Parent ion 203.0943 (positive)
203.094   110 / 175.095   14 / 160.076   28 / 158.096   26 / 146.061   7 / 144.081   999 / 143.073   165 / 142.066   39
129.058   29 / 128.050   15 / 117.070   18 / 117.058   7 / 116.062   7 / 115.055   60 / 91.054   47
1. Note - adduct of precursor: [M]+
2. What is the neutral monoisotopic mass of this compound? 203.0946
3. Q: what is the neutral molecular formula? C12H13NO2
4. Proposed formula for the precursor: C12H13NO2+
5. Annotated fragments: 144.081 C10H10N+; 143.073 C10H9N+; 115.055 C9H7+
6. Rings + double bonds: 7
7. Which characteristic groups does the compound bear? carboxylic acid, benzene ring, indole
8. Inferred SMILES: Cc1ccc2c(CCC(=O)O)c[nH]c2c1
9. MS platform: Orbitrap ID-X
10. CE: NCE 20/30/60 merged
